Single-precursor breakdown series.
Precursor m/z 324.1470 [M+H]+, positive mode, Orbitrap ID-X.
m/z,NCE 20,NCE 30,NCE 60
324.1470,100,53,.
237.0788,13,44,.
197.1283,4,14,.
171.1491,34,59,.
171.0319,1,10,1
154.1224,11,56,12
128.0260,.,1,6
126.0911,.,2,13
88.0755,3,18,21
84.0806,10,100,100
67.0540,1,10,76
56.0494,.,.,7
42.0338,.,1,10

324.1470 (C16H23ClN3O2+) dominates at low energy and 84.0806 (C5H10N+) at high energy.
Fragment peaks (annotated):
237.0788 C12H14ClN2O+, 197.1283 C10H17N2O2+, 171.1491 C9H19N2O+, 171.0319 C7H8ClN2O+, 154.1224 C9H16NO+, 126.0911 C7H12NO+, 88.0755 C4H10NO+, 84.0806 C5H10N+
So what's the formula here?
C16H22ClN3O2
Canonical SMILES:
O=C(NCC1(N2CCOCC2)CCC1)Nc1ccccc1Cl
